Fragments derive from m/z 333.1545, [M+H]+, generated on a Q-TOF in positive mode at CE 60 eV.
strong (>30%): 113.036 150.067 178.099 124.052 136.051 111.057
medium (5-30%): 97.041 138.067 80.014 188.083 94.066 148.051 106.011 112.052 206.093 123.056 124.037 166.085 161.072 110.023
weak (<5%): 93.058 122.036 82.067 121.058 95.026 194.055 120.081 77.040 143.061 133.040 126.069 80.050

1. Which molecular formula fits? C14H19F3N4O2
2. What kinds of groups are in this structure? amide, aniline nitrogen, piperidine, trifluoromethyl
3. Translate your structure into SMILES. C(F)(F)(F)CNC(=O)C1CCCN(c2ccc(OCC)nn2)C1
